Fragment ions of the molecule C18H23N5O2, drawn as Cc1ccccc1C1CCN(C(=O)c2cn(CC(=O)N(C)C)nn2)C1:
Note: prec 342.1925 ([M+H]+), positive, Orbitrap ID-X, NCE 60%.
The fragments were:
58.065|100
86.060|56
44.049|22
43.018|10
82.028|10
105.070|9
145.101|8
130.077|4
117.070|4
125.071|3
72.044|3
70.065|3
91.054|3
129.069|3
128.062|2
42.034|2
